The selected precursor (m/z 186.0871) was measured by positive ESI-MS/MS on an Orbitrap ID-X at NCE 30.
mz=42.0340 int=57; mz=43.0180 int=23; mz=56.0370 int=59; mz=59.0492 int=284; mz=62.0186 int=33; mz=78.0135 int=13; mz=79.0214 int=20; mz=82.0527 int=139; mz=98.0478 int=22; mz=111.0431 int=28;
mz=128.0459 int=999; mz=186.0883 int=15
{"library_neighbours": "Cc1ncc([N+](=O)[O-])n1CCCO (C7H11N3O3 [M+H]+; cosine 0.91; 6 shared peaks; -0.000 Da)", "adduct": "[M+H]+", "candidate_formulas": "C5H13F2N3S (0.0 ppm), C7H11N3O3 (-1.2 ppm)", "formula": "C7H11N3O3", "precursor_ion": "C7H12N3O3+", "fragments": "128.0459 C4H6N3O2+, 82.0527 C4H6N2+, 59.0492 C3H7O+", "class": "Imidazoles", "name": "Secnidazole", "smiles": "Cc1ncc([N+](=O)[O-])n1CC(C)O"}
